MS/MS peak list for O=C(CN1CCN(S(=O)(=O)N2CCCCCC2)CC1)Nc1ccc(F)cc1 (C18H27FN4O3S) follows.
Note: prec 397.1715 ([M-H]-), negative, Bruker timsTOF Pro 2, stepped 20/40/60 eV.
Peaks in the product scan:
397.172 100
220.090 64
110.042 15
177.070 13
298.067 11
218.111 8
125.072 6
260.144 5
78.974 4
193.078 3
167.062 3
162.059 2
91.982 2
63.964 2
136.021 2
Ion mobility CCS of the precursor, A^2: 187.4
